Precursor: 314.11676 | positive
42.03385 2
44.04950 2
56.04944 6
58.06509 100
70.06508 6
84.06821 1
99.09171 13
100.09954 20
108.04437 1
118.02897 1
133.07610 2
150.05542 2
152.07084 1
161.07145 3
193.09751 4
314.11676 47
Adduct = [M+H]+
Candidate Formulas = C13H19N3O4S (-0.5 ppm), C12H21ClFNO5 (+0.8 ppm), C13H25ClFNS2 (-2.0 ppm), C13H17ClFN5O (-3.5 ppm), C15H20ClNO4 (+4.5 ppm); 20 CHNOPSFCl formulas within 5 ppm
Formula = C13H19N3O4S
Fragments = 100.09954 C5H12N2+, 99.09171 C5H11N2+, 58.06509 C3H8N+
Rdbe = 6
Smiles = c1cc(S(=O)(=O)N2CCN(C)CC2)nc(C)c1C(=O)OC
Instrument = Orbitrap ID-X
Collision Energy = stepped or merged NCE 20/30/45/60
